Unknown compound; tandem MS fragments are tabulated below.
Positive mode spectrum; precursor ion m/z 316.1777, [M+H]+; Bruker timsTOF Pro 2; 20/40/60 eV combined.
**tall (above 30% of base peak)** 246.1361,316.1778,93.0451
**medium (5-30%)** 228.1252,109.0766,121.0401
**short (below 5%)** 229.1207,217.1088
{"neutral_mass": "315.1695", "precursor_ion": "C16H22N5O2+", "fragments": "246.1361 C12H16N5O+, 228.1252 C12H14N5+, 121.0401 C6H5N2O+, 109.0766 C6H9N2+, 93.0451 C5H5N2+", "neutral_losses": "C4H8O2 (C4H8O2) to 228.1252", "formula": "C16H21N5O2", "rdbe": "9", "groups": "amide; piperidine", "smiles": "Cc1cnc(C(=O)N2CCCC(c3noc(C(C)C)n3)C2)cn1"}
